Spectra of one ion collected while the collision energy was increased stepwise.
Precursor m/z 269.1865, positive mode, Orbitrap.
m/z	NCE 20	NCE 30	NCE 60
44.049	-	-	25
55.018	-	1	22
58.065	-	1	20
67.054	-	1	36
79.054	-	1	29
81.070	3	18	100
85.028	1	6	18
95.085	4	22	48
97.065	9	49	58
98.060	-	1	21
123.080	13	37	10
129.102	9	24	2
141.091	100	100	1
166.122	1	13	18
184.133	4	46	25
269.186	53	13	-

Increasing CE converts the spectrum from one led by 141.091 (C8H13O2+) to one led by 81.070 (C6H9+).
{"adduct": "[M+H]+", "formula": "C14H24N2O3", "smiles": "C(CC(=O)N1CCNC(=O)C1CC)C1CCCCO1"}
